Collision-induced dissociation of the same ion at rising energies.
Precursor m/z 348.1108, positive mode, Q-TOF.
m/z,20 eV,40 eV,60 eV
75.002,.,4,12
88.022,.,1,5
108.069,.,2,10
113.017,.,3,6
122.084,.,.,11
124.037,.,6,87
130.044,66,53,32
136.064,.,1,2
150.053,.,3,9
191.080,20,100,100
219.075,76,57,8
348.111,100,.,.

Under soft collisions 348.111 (C13H17F3N5OS+) leads; under hard collisions 191.080 (C8H10F3N2+) leads.
Ion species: [M+H]+. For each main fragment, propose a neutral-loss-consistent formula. 219.075 C9H10F3N2O+, 191.080 C8H10F3N2+. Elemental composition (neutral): C13H16F3N5OS. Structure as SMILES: CCc1nnc(NC(=O)Cc2c(C)nn(CC(F)(F)F)c2C)s1.
